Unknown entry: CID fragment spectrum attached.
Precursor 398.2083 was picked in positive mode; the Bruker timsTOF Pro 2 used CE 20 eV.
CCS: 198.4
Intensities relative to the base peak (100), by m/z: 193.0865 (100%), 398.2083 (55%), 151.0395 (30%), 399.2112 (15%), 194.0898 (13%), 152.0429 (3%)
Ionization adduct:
[M+H]+
Neutral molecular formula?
C22H27N3O4
What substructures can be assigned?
amide, methoxy, benzene ring, pyridine, piperidine
Elucidated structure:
COc1cc(C(=O)N2CCC(C(=O)Nc3ccccn3)CC2)ccc1OC(C)C
